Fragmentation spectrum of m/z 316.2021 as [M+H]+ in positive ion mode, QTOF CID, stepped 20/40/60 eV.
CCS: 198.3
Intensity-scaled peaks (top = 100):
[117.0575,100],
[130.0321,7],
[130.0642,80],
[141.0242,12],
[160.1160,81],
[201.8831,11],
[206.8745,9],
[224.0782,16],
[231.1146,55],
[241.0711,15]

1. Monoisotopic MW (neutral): 315.1947
2. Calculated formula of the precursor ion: C18H26N3O2+
3. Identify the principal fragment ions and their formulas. 130.0642 C9H8N+, 117.0575 C8H7N+
4. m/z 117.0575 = C8H7N+
5. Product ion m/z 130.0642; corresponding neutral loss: C9H18N2O2
6. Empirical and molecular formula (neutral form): C18H25N3O2
7. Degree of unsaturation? 8
8. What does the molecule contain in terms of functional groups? amide, lactam, pyridine, pyrrolidine
9. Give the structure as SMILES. C1C(c2ccccn2)CCN1C(=O)C1CC(=O)N(CC(C)C)C1
